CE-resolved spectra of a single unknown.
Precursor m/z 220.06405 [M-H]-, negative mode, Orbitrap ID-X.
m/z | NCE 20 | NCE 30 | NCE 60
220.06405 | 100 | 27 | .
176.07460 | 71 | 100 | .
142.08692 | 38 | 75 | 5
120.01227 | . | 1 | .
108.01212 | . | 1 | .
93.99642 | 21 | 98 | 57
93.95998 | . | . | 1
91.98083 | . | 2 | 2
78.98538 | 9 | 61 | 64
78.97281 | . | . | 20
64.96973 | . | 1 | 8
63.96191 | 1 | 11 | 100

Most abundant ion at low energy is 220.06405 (C8H14NO4S-); at high energy it is 63.96191 (O2S-).
FORMULA	C8H15NO4S
SMILES	CS(=O)(=O)N1CCC(CC(=O)O)CC1
